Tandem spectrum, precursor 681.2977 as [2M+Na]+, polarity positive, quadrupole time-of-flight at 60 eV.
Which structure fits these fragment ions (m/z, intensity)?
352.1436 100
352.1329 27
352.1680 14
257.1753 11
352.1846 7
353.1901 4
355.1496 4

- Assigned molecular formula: C18H20FN3O2
- Formula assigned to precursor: C36H40F2N6NaO4+
